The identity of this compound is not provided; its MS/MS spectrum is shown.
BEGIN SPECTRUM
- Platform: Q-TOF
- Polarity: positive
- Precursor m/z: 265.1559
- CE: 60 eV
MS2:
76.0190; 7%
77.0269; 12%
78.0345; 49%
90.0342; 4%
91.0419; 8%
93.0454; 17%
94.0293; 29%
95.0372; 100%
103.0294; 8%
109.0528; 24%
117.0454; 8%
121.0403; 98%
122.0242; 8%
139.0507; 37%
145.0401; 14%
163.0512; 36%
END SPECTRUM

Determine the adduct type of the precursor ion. [M+H]+. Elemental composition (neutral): C14H20N2O3. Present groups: amide; pyridine. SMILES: CCOc1cc(C(=O)NC2COCC2(C)C)ccn1.
